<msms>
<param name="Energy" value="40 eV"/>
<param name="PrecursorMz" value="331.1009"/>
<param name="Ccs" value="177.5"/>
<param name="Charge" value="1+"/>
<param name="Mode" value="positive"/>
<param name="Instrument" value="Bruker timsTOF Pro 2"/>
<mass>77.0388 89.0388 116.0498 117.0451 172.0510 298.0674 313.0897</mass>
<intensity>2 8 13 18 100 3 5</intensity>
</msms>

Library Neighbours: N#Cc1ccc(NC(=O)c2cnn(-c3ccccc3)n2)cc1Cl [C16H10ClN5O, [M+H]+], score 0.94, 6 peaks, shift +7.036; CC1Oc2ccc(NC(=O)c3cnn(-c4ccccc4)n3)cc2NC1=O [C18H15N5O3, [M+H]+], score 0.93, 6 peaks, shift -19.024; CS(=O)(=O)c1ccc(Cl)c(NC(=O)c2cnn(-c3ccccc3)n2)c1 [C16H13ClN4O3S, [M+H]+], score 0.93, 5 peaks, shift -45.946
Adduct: [M+H]+
Formula: C16H12F2N4O2
Precursor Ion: C16H13F2N4O2+
Fragments: 313.0897 C16H11F2N4O+; 298.0674 C15H8F2N4O+; 172.0510 C9H6N3O+
Neutral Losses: H2O (water) to 313.0897
Rdbe: 12
Smiles: COc1c(F)cc(NC(=O)c2cnn(-c3ccccc3)n2)cc1F
